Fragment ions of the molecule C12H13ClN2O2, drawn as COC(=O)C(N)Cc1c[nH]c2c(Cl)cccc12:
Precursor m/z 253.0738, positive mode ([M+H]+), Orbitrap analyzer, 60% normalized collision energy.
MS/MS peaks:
88.0388 7 C3H6NO2+
130.0646 24 C9H8N+
131.0725 52 C9H9N+
141.0568 8 C10H7N+
142.0646 3 C10H8N+
149.0148 12 C9H6Cl+
151.0178 3
156.0803 11 C11H10N+
157.0753 8 C10H9N2+
157.0883 8 C11H11N+
158.0833 72 C10H10N2+
164.0257 12 C9H7ClN+
166.0414 17 C9H9ClN+
176.0258 13 C10H7ClN+
177.0336 14 C10H8ClN+
178.0050 32
179.0128 65
193.0523 7 C10H10ClN2+
194.0363 100 C10H9ClNO+
204.0208 8 C11H7ClNO+
